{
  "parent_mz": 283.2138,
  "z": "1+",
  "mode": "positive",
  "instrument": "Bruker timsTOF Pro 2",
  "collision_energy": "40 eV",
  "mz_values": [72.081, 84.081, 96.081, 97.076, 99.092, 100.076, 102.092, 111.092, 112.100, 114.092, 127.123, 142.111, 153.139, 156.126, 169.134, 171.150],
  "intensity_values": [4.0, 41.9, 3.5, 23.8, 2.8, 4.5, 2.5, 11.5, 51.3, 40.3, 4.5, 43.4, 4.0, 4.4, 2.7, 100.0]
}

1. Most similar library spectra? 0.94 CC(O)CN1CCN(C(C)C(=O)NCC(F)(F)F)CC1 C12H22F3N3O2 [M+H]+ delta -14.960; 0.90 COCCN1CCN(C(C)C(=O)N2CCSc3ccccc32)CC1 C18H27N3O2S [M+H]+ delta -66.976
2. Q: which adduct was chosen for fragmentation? [M+H]+
3. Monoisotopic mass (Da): 282.2056
4. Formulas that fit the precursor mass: C11H27FN4O3 (-0.7 ppm), C14H26N4O2 (+3.4 ppm), C9H27ClN8 (+6.4 ppm), C9H24F2N8 (-9.5 ppm)
5. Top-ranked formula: C14H26N4O2
6. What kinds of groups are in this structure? amide; alcohol; tertiary amine; nitrile; piperazine
7. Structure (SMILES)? CC(O)CN1CCN(C(C)C(=O)N(C)CCC#N)CC1
8. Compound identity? N-(2-cyanoethyl)-2-[4-(2-hydroxypropyl)piperazin-1-yl]-N-methylpropanamide
